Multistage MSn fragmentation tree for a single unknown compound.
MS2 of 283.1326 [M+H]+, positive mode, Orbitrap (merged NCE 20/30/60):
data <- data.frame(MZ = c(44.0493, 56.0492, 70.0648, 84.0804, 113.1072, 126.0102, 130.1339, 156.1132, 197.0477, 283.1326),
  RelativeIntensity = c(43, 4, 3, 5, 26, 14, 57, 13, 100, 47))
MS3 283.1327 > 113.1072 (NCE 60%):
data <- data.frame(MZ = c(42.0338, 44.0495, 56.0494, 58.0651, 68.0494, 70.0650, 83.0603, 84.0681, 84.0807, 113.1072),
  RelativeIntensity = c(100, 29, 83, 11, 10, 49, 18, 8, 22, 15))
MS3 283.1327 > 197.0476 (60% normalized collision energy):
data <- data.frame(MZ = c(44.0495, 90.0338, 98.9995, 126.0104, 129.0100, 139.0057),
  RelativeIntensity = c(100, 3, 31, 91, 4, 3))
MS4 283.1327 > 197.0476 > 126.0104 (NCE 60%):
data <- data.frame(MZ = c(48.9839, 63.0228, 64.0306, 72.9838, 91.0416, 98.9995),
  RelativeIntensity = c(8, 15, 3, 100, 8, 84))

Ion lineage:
C13H20ClN4O+ -(C7H7ClN2O)-> C6H13N2+
C13H20ClN4O+ -(C4H10N2)-> C9H10ClN2O+ -(C3H5NO)-> C6H5ClN+
Formula	C13H19ClN4O
Smiles	O=C(NCCN1CCNCC1)Nc1ccc(Cl)cc1
